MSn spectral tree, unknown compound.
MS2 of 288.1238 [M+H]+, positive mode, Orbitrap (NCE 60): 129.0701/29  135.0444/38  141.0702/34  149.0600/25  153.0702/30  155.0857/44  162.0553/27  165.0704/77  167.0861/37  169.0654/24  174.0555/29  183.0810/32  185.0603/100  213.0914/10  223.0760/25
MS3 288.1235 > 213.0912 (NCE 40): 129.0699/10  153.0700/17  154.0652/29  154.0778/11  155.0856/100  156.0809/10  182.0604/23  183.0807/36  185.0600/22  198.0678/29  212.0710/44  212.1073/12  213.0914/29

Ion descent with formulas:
C16H18NO4+ -(C2H5NO2)-> C14H13O2+
{"formula": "C16H17NO4", "class": "Benzazepines", "name": "Hippagine", "smiles": "OC1C=C2C3CN(Cc4cc5c(cc43)OCO5)C2CC1O"}
